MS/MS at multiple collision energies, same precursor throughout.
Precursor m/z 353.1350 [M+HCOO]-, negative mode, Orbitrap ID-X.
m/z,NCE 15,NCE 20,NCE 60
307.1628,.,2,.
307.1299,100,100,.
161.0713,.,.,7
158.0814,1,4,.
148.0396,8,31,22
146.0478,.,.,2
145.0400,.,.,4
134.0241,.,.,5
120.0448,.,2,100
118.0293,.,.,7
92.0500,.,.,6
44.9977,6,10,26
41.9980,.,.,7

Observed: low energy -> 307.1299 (C15H19N2O5-) base peak; high energy -> 120.0448 (C7H6NO-) base peak.
formula	C15H20N2O5
smiles	COCCC(C)(O)CNC(=O)Cn1c(=O)oc2ccccc21
